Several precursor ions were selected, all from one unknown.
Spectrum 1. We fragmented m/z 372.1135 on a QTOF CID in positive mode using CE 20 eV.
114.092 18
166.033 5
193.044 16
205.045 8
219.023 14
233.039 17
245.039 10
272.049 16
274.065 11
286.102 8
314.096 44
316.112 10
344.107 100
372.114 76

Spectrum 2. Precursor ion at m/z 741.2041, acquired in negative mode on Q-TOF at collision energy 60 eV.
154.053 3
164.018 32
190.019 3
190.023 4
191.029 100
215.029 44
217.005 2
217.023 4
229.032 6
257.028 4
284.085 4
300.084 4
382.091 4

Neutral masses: 371.1062 from 372.1135 as [M+H]+; 371.1057 from 741.2041 as [2M-H]-.
Composition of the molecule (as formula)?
C17H17N5O3S
Key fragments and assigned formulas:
from the [2M-H]- precursor, 191.029 C9H7N2OS-, 190.019 C7H4N5S-
Proper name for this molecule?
N-[4-(3-hydroxyphenyl)-1,3-thiazol-2-yl]-1-[(3-methyloxetan-3-yl)methyl]-1H-1,2,3-triazole-4-carboxamide
Can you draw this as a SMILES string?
CC1(Cn2cc(C(=O)Nc3nc(-c4cccc(O)c4)cs3)nn2)COC1
